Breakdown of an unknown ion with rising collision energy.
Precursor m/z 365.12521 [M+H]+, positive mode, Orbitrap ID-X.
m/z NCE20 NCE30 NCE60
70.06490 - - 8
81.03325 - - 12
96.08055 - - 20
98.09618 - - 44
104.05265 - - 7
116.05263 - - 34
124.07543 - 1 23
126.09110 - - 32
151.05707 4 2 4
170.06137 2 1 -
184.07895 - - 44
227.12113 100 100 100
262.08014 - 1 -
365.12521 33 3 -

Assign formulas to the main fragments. 227.12113 C11H19N2OS+, 184.07895 C9H14NOS+, 126.09110 C7H12NO+, 124.07543 C7H10NO+, 116.05263 C5H10NS+, 98.09618 C6H12N+, 96.08055 C6H10N+, 81.03325 C5H5O+
Best-fit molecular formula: C14H19F3N4O2S
Any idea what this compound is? 4-(1-{[5-(trifluoromethyl)-1,3,4-oxadiazol-2-yl]methyl}piperidine-3-carbonyl)thiomorpholine
Structure, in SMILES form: O=C(C1CCCN(Cc2nnc(C(F)(F)F)o2)C1)N1CCSCC1
